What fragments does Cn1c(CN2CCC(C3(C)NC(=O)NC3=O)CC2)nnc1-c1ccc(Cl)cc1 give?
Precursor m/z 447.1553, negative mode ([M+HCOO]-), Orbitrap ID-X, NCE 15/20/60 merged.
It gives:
Ion m/z;Abundance;Ion
41.998;21;CNO-
111.020;8;C4H3N2O2-
112.027;19;
126.043;3;
208.108;5;C10H14N3O2-
210.124;6;C10H16N3O2-
401.150;100;C19H22ClN6O2-
